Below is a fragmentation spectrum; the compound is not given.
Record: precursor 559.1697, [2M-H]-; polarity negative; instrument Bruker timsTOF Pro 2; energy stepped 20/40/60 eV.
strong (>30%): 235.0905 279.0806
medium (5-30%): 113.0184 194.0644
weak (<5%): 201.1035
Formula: C13H16N2O3S
Smiles: O=C(O)c1csc(CNC(=O)C2CC3CCC2C3)n1
